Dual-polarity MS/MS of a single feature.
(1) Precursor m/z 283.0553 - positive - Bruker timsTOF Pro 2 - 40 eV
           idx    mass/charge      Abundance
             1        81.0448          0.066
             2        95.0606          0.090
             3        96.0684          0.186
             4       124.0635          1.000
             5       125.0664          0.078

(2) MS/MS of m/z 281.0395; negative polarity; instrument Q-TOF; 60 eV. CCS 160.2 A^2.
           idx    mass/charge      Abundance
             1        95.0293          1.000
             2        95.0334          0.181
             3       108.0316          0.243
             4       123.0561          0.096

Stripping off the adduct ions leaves 282.0480 from 283.0553 as [M+H]+, 282.0468 from 281.0395 as [M-H]-.
Elemental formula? C12H11FN2O3S. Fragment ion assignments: from the [M-H]- precursor, 123.0561 C6H7N2O-. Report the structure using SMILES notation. Cn1cccc(NS(=O)(=O)c2ccc(F)cc2)c1=O. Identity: 4-fluoro-N-(1-methyl-2-oxo-1,2-dihydropyridin-3-yl)benzene-1-sulfonamide.
